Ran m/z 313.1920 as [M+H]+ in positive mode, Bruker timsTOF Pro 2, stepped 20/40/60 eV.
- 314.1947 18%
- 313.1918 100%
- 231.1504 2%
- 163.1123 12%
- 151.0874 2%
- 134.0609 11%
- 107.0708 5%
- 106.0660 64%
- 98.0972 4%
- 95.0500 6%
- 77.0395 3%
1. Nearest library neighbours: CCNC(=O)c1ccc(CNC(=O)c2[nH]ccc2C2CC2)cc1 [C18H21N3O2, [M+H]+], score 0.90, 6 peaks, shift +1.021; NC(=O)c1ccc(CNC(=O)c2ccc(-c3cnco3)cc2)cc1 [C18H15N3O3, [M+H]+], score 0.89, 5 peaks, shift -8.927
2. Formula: C19H24N2O2
3. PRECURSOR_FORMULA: C19H25N2O2+
4. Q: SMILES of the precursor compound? Cc1ccc(C2CC(C)CCN2C(=O)CCc2ccncc2)o1
